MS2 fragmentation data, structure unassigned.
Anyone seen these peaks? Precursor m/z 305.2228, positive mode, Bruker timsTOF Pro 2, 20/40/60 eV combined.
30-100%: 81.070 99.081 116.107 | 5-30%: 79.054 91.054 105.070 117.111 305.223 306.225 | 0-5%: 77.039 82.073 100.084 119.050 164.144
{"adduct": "[M+H]+", "formula": "C18H28N2O2", "name": "3-[2-methyl-2-(2-methylphenyl)propyl]-1-(oxepan-4-yl)urea", "smiles": "Cc1ccccc1C(C)(C)CNC(=O)NC1CCCOCC1"}
